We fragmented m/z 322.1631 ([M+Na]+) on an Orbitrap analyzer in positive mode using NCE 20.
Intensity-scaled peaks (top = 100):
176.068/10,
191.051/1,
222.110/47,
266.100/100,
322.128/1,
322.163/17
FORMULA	C15H25NO5
SMILES	O(C(=O)N1CCCC1C(=O)C(C)C(=O)OCC)C(C)(C)C
